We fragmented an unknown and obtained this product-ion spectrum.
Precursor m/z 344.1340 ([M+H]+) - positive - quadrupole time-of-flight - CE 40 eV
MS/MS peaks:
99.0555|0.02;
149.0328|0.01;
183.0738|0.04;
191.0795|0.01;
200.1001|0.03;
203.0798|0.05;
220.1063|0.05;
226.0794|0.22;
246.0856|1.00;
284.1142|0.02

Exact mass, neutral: 343.1256. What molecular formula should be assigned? C14H16F3N5O2. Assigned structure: Cc1cc(NC(=O)NCC2CCc3nc(C(F)(F)F)cn3C2)no1. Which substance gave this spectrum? 3-(5-methyl-1,2-oxazol-3-yl)-1-{[2-(trifluoromethyl)-5H,6H,7H,8H-imidazo[1,2-a]pyridin-6-yl]methyl}urea.
